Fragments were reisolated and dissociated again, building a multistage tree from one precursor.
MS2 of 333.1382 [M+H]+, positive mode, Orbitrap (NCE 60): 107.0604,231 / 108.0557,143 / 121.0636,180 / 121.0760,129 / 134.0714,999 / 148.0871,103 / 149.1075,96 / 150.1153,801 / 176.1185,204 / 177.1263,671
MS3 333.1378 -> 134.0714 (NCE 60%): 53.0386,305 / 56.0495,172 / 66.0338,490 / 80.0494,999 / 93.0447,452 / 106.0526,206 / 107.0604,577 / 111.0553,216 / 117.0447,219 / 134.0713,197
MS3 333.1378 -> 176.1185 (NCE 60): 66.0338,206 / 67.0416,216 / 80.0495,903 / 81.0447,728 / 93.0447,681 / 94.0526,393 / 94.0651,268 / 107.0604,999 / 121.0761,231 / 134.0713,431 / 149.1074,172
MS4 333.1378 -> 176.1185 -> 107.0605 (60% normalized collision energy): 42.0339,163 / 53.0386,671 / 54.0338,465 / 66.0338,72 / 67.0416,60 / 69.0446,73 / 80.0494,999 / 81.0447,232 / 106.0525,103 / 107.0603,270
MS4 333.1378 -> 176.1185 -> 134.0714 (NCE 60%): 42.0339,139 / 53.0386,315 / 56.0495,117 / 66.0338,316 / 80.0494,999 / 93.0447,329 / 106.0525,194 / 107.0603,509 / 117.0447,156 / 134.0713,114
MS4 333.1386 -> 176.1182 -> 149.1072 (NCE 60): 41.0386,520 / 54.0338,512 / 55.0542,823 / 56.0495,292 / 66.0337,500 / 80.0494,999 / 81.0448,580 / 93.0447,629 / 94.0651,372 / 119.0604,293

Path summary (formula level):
C16H21N4O2S+ -(C9H13NO2S)-> C7H8N3+
C16H21N4O2S+ -(C6H7NO2S)-> C10H14N3+ -(C4H7N)-> C6H7N2+
C16H21N4O2S+ -(C6H7NO2S)-> C10H14N3+ -(C3H6)-> C7H8N3+
C16H21N4O2S+ -(C6H7NO2S)-> C10H14N3+ -(CHN)-> C9H13N2+
formula: C16H20N4O2S
smiles: Cc1ccc(S(=O)(=O)Nc2ccc(N3CCCCC3)nc2)cn1
